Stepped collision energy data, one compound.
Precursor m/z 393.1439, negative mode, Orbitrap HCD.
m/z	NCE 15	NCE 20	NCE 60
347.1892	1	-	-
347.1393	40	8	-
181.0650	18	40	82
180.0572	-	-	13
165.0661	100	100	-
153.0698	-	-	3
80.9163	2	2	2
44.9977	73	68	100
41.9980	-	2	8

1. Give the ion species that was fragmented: [M+HCOO]-
2. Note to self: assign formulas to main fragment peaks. 347.1393 C21H19N2O3-; 181.0650 C13H9O-; 180.0572 C13H8O-; 165.0661 C8H9N2O2-
3. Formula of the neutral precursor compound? C21H20N2O3
4. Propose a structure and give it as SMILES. Cn1cccc1C(O)CNC(=O)C1c2ccccc2Oc2ccccc21
